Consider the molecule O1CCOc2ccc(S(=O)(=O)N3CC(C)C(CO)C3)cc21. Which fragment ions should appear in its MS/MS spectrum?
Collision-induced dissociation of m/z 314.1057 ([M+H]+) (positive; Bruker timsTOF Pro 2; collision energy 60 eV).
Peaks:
Peak|m/e|Intensity|label
1|77.0387|90|C6H5+
2|79.0179|106|C5H3O+
3|79.0538|26|C6H7+
4|80.0495|20|C5H6N+
5|96.0813|24|C6H10N+
6|107.0132|999|C6H3O2+
7|135.0447|213|C8H7O2+
8|151.0390|23|
